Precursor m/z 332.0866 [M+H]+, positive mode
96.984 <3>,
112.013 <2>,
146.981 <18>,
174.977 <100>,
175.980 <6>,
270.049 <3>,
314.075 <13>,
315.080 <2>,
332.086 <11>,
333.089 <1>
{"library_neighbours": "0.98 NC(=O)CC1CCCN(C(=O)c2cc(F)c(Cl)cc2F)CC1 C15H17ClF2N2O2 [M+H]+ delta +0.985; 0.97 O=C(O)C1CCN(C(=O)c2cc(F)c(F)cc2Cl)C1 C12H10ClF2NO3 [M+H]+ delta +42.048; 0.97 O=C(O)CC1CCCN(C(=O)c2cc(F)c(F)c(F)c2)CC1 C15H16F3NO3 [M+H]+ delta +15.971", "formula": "C15H16ClF2NO3", "smiles": "C(C(=O)O)C1CCCN(C(=O)c2cc(F)c(F)cc2Cl)CC1", "instrument": "Bruker timsTOF Pro 2", "collision_energy": "stepped 20/40/60 eV", "ccs": "167.8"}
